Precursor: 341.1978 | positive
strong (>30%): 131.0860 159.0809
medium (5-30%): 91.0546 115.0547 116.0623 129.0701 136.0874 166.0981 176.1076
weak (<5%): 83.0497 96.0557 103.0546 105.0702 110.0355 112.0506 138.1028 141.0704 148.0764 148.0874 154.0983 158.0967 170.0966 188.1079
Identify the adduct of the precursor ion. [M+H]+. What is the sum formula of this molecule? C19H24N4O2. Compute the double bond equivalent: 10. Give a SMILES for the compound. Cc1ccc(C2CC2)c(C(=O)NCC2CCOC2c2nnc(C)[nH]2)c1. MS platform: Bruker timsTOF Pro 2. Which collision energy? 40 eV. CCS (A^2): 185.1.
